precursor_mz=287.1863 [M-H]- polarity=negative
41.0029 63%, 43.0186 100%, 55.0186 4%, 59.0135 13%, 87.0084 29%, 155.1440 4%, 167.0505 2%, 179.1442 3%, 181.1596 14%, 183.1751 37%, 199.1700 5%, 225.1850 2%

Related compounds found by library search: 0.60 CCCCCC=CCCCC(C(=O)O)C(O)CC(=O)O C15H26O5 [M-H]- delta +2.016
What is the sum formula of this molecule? C15H28O5
Structural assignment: CCCCCCCCCCC(C(=O)O)C(O)CC(=O)O
Instrument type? Orbitrap ID-X
CE: 60% (normalized)
